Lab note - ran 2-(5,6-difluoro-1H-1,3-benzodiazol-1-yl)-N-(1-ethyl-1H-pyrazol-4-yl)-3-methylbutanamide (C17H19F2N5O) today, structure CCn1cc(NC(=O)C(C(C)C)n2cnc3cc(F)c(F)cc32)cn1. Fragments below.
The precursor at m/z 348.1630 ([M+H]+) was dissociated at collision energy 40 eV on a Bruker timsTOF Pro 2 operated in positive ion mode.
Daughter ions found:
mz,intensity
110.0718,100
155.0421,64
138.0668,55
110.0354,16
166.1345,12
152.1188,9
194.1294,6
83.0495,6
112.0875,4
124.0871,2
